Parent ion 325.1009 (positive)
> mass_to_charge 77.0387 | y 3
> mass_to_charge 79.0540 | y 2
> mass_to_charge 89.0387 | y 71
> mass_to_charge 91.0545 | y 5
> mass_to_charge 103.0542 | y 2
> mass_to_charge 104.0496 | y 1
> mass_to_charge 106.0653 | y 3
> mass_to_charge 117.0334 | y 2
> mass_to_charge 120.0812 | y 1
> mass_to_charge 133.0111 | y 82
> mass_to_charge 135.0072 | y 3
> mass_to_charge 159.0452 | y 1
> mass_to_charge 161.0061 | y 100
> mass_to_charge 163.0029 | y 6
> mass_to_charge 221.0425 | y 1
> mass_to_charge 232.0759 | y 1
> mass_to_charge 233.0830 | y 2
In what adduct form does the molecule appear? [M+H]+
From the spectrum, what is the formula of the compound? C18H16N2O2S
Label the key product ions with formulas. 161.0061 C9H5OS+; 133.0111 C8H5S+; 106.0653 C7H8N+; 91.0545 C7H7+; 89.0387 C7H5+
Groups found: amide; benzene ring; thiophene
SMILES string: CNC(=O)c1ccc(C)c(NC(=O)c2csc3ccccc23)c1
MS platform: Bruker timsTOF Pro 2
Energy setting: 60 eV
Collision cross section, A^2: 183.6
